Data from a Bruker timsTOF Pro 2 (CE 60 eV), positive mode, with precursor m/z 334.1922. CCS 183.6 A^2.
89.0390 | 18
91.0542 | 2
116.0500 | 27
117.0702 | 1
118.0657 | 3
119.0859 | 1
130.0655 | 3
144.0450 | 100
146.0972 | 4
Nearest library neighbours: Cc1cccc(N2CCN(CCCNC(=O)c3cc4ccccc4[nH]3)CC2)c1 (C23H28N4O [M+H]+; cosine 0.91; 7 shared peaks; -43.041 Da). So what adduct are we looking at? [M+H]+. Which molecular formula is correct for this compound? C21H23N3O. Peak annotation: 146.0972 C10H12N+, 144.0450 C9H6NO+, 118.0657 C8H8N+, 116.0500 C8H6N+, 89.0390 C7H5+. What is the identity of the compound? N-[3-(1,2,3,4-tetrahydroisoquinolin-2-yl)propyl]-1H-indole-2-carboxamide. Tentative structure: c12ccccc1CCN(CCCNC(=O)c1cc3ccccc3[nH]1)C2.
